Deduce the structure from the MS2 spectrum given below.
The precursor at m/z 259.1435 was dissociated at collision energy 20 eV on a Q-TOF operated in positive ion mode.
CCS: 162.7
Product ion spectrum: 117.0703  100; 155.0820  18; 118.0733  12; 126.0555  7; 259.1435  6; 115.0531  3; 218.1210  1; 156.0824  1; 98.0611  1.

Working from [M+H]+: M = 259.1435 - 1.0073 = 258.1362 Da.
A 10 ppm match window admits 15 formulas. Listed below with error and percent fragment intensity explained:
C15H18N2O2 -2.3 ppm, 87%
C6H20FN6O2P -2.8 ppm, 83%
C8H15FN8O +3.6 ppm, 70%
Fragment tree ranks C15H18N2O2 first (-2.3 ppm, RDBE 8).
With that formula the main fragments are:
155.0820 C7H11N2O2+, loss of C8H8
126.0555 C6H8NO2+, loss of C9H11N
117.0703 C9H9+, loss of C6H10N2O2
Structure: CN1CC(C(=O)NCC=Cc2ccccc2)CC1=O (C15H18N2O2).
